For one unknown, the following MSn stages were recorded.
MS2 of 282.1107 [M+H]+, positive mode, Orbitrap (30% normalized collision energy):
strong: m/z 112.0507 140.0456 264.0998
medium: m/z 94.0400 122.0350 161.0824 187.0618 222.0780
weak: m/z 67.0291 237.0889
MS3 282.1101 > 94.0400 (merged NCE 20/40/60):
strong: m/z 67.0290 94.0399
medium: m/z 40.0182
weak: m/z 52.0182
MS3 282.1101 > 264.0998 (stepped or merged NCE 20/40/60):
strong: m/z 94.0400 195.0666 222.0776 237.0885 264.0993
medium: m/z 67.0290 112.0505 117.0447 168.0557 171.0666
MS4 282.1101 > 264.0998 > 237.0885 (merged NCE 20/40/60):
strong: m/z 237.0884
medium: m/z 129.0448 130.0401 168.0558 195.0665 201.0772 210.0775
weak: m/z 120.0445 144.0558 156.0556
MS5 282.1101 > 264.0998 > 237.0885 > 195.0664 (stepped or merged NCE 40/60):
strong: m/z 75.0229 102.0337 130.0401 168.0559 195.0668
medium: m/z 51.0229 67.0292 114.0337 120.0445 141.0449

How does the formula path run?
C13H12N7O+ -(C9H8N4O)-> C4H4N3+
C13H12N7O+ -(H2O)-> C13H10N7+ -(CHN)-> C12H9N6+ -(CH2N2)-> C11H7N4+
Chemical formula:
C13H11N7O
Structure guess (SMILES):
Nc1nccnc1C(=O)Nc1ccccc1-c1ncn[nH]1
